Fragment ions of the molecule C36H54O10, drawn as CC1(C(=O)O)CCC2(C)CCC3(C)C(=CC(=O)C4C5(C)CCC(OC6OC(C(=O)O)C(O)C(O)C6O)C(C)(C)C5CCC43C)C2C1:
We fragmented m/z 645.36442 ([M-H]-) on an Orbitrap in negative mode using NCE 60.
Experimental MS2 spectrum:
55.01833 (6.2) C3H3O-
57.03400 (20.6) C3H5O-
59.01325 (11.4) C2H3O2-
71.01322 (18.0) C3H3O2-
72.99250 (10.9) C2HO3-
75.00811 (92.7) C2H3O3-
83.01322 (5.0) C4H3O2-
85.02883 (100.0) C4H5O2-
87.00811 (8.4) C3H3O3-
95.01320 (13.5) C5H3O2-
99.00810 (10.2) C4H3O3-
112.01595 (5.3) C5H4O3-
113.02376 (42.7) C5H5O3-
115.00297 (3.5) C4H3O4-
116.01087 (11.3) C4H4O4-
117.01870 (7.9) C4H5O4-
129.01856 (3.1) C5H5O4-
157.01335 (2.9) C6H5O5-
425.34176 (5.5) C29H45O2-
469.33156 (10.9) C30H45O4-
